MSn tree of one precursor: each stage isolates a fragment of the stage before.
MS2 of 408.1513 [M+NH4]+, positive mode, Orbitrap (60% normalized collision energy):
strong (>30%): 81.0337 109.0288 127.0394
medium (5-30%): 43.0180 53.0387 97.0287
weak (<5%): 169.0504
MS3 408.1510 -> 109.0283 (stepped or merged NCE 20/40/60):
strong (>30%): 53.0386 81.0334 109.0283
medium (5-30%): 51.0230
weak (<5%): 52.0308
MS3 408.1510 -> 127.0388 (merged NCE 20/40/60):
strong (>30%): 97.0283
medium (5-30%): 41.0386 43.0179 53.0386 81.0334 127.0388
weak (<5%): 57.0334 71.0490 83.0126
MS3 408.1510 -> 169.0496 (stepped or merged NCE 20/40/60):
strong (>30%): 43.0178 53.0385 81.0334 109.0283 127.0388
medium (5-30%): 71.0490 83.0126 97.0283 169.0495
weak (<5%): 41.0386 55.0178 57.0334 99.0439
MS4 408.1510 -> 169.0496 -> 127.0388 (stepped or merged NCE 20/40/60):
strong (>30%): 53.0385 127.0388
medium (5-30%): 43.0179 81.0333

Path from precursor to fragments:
C16H26NO11+ -(C10H21NO9)-> C6H5O2+
C16H26NO11+ -(C10H19NO8)-> C6H7O3+
C16H26NO11+ -(C8H17NO7)-> C8H9O4+ -(C2H2O)-> C6H7O3+
formula: C16H22O11
class: Organic acids and derivatives > Carboxylic acids and derivatives
name: beta-D-Glucose pentaacetate
smiles: CC(=O)OCC1OC(OC(C)=O)C(OC(C)=O)C(OC(C)=O)C1OC(C)=O
reported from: Wendlandia tinctoria
